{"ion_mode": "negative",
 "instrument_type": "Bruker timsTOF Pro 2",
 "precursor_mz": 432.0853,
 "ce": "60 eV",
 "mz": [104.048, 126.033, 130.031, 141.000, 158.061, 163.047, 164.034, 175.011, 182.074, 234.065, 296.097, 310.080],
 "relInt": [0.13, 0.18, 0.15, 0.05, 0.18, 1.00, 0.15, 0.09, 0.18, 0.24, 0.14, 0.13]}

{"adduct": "[M+HCOO]-", "formula": "C16H16F3N3O3S", "smiles": "Cc1nn(CC(F)(F)F)cc1C(=O)N1CCS(=O)(=O)c2ccccc2C1"}
